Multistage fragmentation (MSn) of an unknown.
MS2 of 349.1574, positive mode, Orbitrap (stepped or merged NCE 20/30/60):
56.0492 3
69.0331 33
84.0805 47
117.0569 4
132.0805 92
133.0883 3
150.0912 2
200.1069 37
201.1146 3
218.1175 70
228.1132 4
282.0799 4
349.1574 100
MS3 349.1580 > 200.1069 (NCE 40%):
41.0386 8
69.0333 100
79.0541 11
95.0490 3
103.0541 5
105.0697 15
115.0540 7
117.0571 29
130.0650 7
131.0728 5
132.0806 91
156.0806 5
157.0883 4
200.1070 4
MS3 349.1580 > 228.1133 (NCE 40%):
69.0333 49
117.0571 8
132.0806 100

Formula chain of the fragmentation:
C18H25N2O3S+ -(C5H11NO2S)-> C13H14NO+
The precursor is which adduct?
[M+H]+
Write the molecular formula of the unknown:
C18H24N2O3S
Molecular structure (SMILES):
Cc1cc2c(cc1S(=O)(=O)N1CCCCC1)N(C(=O)C1CC1)CC2
Q: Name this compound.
1-CYCLOPROPANECARBONYL-5-METHYL-6-(PIPERIDINE-1-SULFONYL)-2,3-DIHYDRO-1H-INDOLE
